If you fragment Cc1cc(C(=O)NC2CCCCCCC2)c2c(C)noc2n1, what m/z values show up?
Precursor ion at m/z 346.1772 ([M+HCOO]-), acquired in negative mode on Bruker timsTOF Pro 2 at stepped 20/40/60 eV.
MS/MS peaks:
ProductMz | Abund
65.003 | 2
106.029 | 43
120.045 | 10
147.057 | 26
300.172 | 100
